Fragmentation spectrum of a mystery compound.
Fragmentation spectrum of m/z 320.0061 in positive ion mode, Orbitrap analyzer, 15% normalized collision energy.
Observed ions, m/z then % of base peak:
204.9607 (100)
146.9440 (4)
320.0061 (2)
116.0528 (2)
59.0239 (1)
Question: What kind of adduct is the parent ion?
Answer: [M+H]+
Question: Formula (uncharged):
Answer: C10H14BrN3O2S
Question: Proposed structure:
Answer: CC(C)CNC(=S)NNC(=O)c1ccc(Br)o1
